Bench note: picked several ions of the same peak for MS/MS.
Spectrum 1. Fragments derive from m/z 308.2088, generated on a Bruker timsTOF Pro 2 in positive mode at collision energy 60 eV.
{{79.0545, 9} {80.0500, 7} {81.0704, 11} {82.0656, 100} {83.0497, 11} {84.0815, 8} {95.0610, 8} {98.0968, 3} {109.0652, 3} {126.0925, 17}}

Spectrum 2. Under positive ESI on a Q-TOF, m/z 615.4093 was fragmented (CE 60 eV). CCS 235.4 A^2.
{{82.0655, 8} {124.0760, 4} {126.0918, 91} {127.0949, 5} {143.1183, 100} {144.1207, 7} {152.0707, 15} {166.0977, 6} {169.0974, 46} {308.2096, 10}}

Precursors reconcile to 307.2015 from 308.2088 as [M+H]+, 307.2010 from 615.4093 as [2M+H]+.
Q: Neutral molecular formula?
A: C15H25N5O2
Q: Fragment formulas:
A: from the [2M+H]+ precursor, 308.2096 C15H26N5O2+, 169.0974 C8H13N2O2+, 152.0707 C8H10NO2+, 143.1183 C7H15N2O+, 126.0918 C7H12NO+
Q: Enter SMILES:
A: NC(=O)CC1CCN(C(=O)NCCCc2cn[nH]c2C)CC1
